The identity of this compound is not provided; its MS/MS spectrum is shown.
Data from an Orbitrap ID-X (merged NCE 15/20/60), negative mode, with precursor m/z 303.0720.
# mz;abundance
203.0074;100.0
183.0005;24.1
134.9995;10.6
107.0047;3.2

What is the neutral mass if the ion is [M-H]-? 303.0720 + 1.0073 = 304.0793 Da.
Entry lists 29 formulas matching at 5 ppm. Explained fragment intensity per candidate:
C11H11F3N4O3 +3.1 ppm, 92%
C10H22Cl2N2O2S +4.5 ppm, 92%
C16H14ClFN2O +4.6 ppm, 92%
Tie-break: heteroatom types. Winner C11H11F3N4O3 (+3.1 ppm, RDBE 7); runner-up C10H22Cl2N2O2S needs more element kinds.
Sub-formulas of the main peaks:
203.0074 C7H2F3N2O2-, loss of C4H8N2O
183.0005 C7HF2N2O2-, loss of C4H9FN2O
Here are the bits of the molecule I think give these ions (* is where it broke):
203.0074 *C(=O)Nc1cc(C(F)(F)F)c[nH]c1=O
Record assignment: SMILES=O=C1CN(C(=O)Nc2cc(C(F)(F)F)c[nH]c2=O)CCN1; formula=C11H11F3N4O3
